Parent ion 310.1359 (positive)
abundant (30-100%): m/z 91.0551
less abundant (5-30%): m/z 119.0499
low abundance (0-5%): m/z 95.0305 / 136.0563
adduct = [M+H]+
neutral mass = 309.1277
formula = C18H16FN3O
precursor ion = C18H17FN3O+
smiles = Cc1ccccc1C(=O)Nc1cnn(-c2ccccc2F)c1C
name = N-[1-(2-fluorophenyl)-5-methyl-1H-pyrazol-4-yl]-2-methylbenzamide
instrument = Bruker timsTOF Pro 2
collision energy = 60 eV
ccs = 177.4
